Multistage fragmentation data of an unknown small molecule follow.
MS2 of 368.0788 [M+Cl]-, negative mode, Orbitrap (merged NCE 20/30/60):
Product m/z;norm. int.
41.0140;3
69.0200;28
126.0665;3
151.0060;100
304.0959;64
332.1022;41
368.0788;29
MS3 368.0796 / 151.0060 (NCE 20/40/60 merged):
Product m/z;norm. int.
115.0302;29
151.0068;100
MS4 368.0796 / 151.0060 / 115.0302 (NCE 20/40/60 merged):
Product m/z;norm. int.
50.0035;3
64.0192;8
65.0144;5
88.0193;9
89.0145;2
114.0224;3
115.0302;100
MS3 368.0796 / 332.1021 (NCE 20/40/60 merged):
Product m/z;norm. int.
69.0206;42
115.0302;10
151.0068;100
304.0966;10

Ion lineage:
C14H16Cl2N7O-, minus C7H12ClN5O gives C7H4ClN2-, minus ClH gives C7H3N2-
C14H16Cl2N7O-, minus ClH gives C14H15ClN7O-
{"formula": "C14H16ClN7O", "smiles": "C(CCn1cnnn1)C(=O)NCCn1cnc2cc(Cl)ccc21"}
